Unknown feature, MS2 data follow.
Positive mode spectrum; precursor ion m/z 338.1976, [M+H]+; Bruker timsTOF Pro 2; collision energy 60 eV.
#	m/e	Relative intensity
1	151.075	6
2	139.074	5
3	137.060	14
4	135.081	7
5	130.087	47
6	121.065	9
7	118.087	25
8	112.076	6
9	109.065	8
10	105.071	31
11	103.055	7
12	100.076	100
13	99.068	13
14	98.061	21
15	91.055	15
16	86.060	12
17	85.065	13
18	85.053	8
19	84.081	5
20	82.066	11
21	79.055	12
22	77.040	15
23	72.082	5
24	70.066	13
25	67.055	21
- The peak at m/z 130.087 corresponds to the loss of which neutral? C12H16O3
- What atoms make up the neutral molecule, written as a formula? C18H27NO5
- How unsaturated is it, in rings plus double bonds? 6
- What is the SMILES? COc1ccc2c(c1)OCCN(CC(O)COC1CCOCC1)C2
